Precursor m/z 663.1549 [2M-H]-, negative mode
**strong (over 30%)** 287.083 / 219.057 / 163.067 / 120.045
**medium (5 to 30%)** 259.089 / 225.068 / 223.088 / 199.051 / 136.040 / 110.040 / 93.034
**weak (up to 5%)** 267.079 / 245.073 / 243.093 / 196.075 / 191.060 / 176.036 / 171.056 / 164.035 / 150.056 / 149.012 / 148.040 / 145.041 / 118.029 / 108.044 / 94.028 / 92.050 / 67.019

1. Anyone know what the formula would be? C16H13FN2O5
2. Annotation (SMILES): O=C(O)c1ccc(C(=O)NC2CCN(c3ccccc3F)C2=O)o1
3. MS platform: Bruker timsTOF Pro 2
4. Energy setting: 60 eV
5. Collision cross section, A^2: 248.9
